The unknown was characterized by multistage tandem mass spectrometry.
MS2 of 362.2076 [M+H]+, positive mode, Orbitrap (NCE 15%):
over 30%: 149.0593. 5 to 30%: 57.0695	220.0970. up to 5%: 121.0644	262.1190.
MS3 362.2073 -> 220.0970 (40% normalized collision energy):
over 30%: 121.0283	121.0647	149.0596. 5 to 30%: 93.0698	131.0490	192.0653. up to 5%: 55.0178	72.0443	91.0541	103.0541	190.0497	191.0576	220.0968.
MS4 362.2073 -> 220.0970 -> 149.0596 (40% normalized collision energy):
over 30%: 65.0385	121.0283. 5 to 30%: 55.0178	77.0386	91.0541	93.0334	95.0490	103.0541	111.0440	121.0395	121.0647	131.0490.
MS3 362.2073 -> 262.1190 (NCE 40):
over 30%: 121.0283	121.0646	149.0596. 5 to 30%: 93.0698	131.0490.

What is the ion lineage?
C19H28N3O4+ -(C6H12O)-> C13H16N3O3+
{"formula": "C19H27N3O4", "smiles": "CCOc1ccccc1C(=O)N(C)Cc1nc(C(C)OCC(C)C)no1"}
